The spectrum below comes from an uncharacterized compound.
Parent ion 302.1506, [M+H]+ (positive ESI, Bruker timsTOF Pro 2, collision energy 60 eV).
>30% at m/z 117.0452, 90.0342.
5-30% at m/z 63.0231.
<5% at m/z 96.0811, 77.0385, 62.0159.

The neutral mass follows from [M+H]+ as 302.1506 - 1.0073 = 301.1433 Da.
Taking C16H19N3O3 from the 30 candidates at 10 ppm (+2.3 ppm error, RDBE 9).
Which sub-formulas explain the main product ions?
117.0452 C7H5N2+, loss of C9H15NO3
96.0811 C6H10N+, loss of C10H10N2O3
90.0342 C6H4N+, loss of C10H16N2O3
63.0231 C5H3+, loss of C11H17N3O3
Bond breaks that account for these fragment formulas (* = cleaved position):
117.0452 *c1ccc(C#N)c(C)n1
96.0811 *CC1CCCN(*)C1
90.0342 *c1ccc(*)c(C)n1
Structure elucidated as c1(C#N)ccc(C(=O)N2CCCC(CCC(=O)O)C2)nc1C; its formula is C16H19N3O3.
